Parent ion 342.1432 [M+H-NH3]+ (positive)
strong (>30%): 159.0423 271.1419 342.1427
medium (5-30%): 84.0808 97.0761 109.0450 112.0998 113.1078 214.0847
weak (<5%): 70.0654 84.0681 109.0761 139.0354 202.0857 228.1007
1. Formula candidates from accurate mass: C16H21F3N4O2 (+2.3 ppm), C15H26ClF3N2O2 (-2.8 ppm), C17H30Cl2F2O (-4.8 ppm), C19H28F2S2 (+6.8 ppm); 69 CHNOPSFCl formulas within 10 ppm
2. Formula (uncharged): C16H21F3N4O2
3. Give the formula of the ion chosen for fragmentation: C16H19F3N3O2+
4. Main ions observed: 271.1419 C14H18F3N2+; 159.0423 C8H6F3+; 84.0808 C5H10N+
5. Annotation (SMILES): CC(C(=O)NC(N)=O)N1CCN(Cc2ccc(C(F)(F)F)cc2)CC1
6. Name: [2-(4-{[4-(trifluoromethyl)phenyl]methyl}piperazin-1-yl)propanoyl]urea
7. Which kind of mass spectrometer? Bruker timsTOF Pro 2
8. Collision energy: 20/40/60 eV combined
9. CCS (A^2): 179.5
